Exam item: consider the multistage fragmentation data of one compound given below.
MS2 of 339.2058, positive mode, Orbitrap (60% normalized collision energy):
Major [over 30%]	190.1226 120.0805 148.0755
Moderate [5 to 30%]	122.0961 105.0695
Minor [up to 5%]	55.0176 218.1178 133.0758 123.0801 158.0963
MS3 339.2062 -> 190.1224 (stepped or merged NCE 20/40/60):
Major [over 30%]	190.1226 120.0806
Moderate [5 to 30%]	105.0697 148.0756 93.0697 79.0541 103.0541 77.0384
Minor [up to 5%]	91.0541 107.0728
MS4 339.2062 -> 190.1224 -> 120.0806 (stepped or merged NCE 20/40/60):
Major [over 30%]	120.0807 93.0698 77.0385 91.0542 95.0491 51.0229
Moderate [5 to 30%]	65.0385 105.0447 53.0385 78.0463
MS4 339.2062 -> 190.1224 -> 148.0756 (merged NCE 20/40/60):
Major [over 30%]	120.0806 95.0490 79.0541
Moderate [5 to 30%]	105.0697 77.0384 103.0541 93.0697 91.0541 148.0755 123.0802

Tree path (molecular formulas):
C21H27N2O2+ -(C9H11NO)-> C12H16NO+ -(C4H6O)-> C8H10N+
C21H27N2O2+ -(C9H11NO)-> C12H16NO+ -(C3H6)-> C9H10NO+
What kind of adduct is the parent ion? [M+H]+
Best-fit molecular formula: C21H26N2O2
Best-matching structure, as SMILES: Cc1ccc(NC(=O)CCCC(=O)Nc2ccc(C)c(C)c2)cc1C
Proper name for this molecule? N,N'-bis(3,4-dimethylphenyl)pentanediamide
